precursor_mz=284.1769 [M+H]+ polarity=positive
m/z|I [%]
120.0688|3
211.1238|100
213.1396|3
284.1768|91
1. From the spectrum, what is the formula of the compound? C17H21N3O
2. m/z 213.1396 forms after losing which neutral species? C3H5NO
3. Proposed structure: CCNC(=O)N(CCc1ccccc1)Cc1ccncc1
4. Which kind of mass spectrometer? Bruker timsTOF Pro 2
5. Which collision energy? 20 eV
6. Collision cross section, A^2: 171.4
